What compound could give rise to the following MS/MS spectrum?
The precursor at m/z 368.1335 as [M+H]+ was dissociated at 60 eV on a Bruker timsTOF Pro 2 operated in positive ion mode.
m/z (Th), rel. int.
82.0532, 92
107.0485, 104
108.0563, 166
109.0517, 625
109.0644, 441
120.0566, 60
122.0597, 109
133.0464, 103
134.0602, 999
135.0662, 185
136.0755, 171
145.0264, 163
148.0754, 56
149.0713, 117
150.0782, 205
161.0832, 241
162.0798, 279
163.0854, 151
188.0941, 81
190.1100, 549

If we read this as [M+H]+, the neutral should be 368.1335 - 1.0073 = 367.1262 Da.
Of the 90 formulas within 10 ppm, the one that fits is C16H16F3N5O2 (+1.7 ppm, RDBE 10).
Assign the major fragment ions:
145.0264 C7H4F3+, loss of C9H13N5O2
136.0755 C8H10NO+, loss of C8H7F3N4O
134.0602 C8H8NO+, loss of C8H9F3N4O
109.0644 C7H9O+, loss of C9H8F3N5O
107.0485 C7H7O+, loss of C9H10F3N5O
Portions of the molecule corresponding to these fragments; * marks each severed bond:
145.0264 *c1cccc(C(F)(F)F)c1
109.0644 *COc1cccc(*)c1
107.0485 *COc1cccc(*)c1
The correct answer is 1-({5-methyl-[1,2,4]triazolo[1,5-a]pyrimidin-7-yl}amino)-3-[3-(trifluoromethyl)phenoxy]propan-2-ol, C16H16F3N5O2, SMILES Cc1cc(NCC(O)COc2cccc(C(F)(F)F)c2)n2ncnc2n1.
